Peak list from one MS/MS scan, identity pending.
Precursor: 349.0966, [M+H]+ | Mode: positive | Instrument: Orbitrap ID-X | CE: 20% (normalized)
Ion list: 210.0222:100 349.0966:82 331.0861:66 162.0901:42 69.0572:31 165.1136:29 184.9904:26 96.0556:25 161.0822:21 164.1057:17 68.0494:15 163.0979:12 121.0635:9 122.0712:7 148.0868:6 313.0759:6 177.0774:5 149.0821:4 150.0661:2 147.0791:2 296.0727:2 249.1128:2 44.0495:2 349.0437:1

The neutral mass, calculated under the [M+H]+ assumption, is 349.0966 - 1.0073 = 348.0893 Da.
How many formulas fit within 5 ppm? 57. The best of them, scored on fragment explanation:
C15H16N4O4S +0.3 ppm, 100%
C13H18F2N4OS2 +0.9 ppm, 98%
C14H14FN6O2P -1.9 ppm, 99%
C12H17FN4O5S -3.0 ppm, 100%
Rather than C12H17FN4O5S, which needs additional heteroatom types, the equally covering C15H16N4O4S is selected (+0.3 ppm, RDBE 10).
The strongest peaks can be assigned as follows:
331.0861 C15H15N4O3S+, loss of water (H2O)
210.0222 C9H8NO3S+, loss of C6H9N3O
165.1136 C8H13N4+, loss of C7H4O4S
162.0901 C8H10N4+, loss of C7H7O4S
69.0572 C4H7N+, loss of C11H10N3O4S
Pieces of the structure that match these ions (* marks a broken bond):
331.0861 *C(=O)c1ccccc1S(=O)(=O)N1CCN(c2cnccn2)CC1
165.1136 *N1CCN(c2cnccn2)CC1
162.0901 *N1CCN(c2cnccn2)CC1
Note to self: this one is O=C(O)c1ccccc1S(=O)(=O)N1CCN(c2cnccn2)CC1, C15H16N4O4S.
